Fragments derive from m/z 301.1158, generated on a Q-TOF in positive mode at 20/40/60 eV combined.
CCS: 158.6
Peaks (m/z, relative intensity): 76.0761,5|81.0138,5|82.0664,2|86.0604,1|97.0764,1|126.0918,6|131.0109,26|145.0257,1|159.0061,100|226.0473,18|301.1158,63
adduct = [M+H]+
formula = C14H15F3N2O2
smiles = CN1CCOC2CN(C(=O)c3c(F)ccc(F)c3F)CC21
